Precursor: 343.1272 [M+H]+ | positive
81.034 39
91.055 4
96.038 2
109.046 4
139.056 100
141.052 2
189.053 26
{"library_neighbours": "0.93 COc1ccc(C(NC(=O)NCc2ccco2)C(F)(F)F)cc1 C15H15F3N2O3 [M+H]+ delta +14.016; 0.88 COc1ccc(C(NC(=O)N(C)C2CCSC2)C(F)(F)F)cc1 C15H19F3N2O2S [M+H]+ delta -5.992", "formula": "C16H17F3N2O3", "smiles": "o1cccc1CN(C)C(=O)NC(c1ccc(OC)cc1)C(F)(F)F", "instrument": "Bruker timsTOF Pro 2", "collision_energy": "60 eV", "ccs": "170.9"}
